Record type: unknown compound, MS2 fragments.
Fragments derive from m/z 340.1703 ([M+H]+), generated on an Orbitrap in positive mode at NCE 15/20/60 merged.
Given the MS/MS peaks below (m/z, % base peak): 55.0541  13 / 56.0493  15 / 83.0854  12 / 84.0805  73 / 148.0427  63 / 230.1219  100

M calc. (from [M+H]+): 340.1703 - 1.0073 = 339.1630 Da
Entry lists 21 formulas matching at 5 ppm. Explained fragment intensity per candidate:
C11H20F3N7O2 -0.1 ppm, 100%
C16H23ClFN5 +1.2 ppm, 100%
C14H19F2N7O +3.3 ppm, 100%
C16H25N3O3S +4.0 ppm, 100%
Both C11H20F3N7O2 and C16H25N3O3S rationalize the MS/MS pattern to the same extent, and the correct formula is C16H25N3O3S (+4.0 ppm, RDBE 6).
Going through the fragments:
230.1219 C11H20NO2S+, loss of C5H6N2O
148.0427 C5H10NO2S+, loss of C11H16N2O
84.0805 C5H10N+, loss of C11H16N2O3S; tetrahydropyridinium (piperidine type)
83.0854 C6H11+, loss of C10H15N3O3S
56.0493 C3H6N+, loss of C13H20N2O3S
55.0541 C4H7+, loss of C12H19N3O3S
Interpreted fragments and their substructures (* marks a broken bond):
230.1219 *C1CCCN(S(=O)(=O)C2CCCCC2)C1
148.0427 *C1CCCN(S(*)(=O)=O)C1
84.0805 *C1CCCN(*)C1
83.0854 *C1CCCCC1
Structure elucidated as Cc1ccc(OC2CCCN(S(=O)(=O)C3CCCCC3)C2)nn1; its formula is C16H25N3O3S.
